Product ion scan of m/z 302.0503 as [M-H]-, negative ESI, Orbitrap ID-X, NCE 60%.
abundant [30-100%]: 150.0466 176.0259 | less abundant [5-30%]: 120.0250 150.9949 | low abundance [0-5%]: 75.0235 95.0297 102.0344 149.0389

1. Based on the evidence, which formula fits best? C15H11ClFN3O
2. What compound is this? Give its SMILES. O=C(Cc1cccc(Cl)c1)Nc1n[nH]c2cccc(F)c12
3. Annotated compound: EDJ-MED-c8e7a002-13
